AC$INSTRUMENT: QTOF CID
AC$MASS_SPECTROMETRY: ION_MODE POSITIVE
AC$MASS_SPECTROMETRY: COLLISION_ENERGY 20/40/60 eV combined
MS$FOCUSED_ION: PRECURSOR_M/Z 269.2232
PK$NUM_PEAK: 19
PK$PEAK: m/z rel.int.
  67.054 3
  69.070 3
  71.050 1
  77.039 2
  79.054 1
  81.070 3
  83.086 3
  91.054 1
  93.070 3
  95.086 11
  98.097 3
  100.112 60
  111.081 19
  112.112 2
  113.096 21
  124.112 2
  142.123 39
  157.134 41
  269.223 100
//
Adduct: [M+H]+
Neutral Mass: 268.2151
Precursor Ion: C15H29N2O2+
Fragments: 157.134 C8H17N2O+; 142.123 C8H16NO+; 113.096 C7H13O+; 111.081 C7H11O+; 100.112 C6H14N+; 95.086 C7H11+; 69.070 C5H9+; 67.054 C5H7+
Formula: C15H28N2O2
Rdbe: 3
Groups: amide, secondary amine, piperidine
Smiles: CC1CCN(C(=O)CNC(C)C2CCOCC2)CC1
